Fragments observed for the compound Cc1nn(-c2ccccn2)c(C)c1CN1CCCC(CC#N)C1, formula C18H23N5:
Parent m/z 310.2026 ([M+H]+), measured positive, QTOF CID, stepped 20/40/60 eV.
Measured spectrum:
peaks <- data.frame(mzs = c(78.0346, 137.1079, 145.0768, 159.0925, 168.0690, 169.0767, 170.0738, 171.0796, 186.1038, 310.2030),
  intensities = c(5, 4, 6, 8, 3, 9, 4, 2, 100, 20))
